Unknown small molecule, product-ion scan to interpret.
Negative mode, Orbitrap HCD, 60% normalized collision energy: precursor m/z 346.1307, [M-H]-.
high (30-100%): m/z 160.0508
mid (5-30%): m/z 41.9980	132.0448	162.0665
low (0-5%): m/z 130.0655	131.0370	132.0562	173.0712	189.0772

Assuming [M-H]-, subtracting the adduct gives 346.1307 + 1.0073 = 347.1380 Da for the neutral.
At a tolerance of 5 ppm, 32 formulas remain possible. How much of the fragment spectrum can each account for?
C19H17N5O2 -0.7 ppm, 100%
C11H21N7O4S +1.2 ppm, 100%
C14H17F4N5O +3.0 ppm, 100%
Result: C19H17N5O2 (-0.7 ppm, RDBE 14). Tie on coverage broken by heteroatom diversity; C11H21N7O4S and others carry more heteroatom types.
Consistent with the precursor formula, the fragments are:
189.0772 C9H9N4O-, loss of C10H7NO
162.0665 C8H8N3O-, loss of C11H8N2O
160.0508 C8H6N3O-, loss of C11H10N2O
132.0562 C7H6N3-, loss of C12H10N2O2
130.0655 C9H8N-, loss of C10H8N4O2
41.9980 CNO-, loss of C18H16N4O; cyanate
The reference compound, O=C(Cc1c[nH]c2ccccc12)N1CCc2nc3cc[nH]n3c(=O)c2C1, has the formula C19H17N5O2.
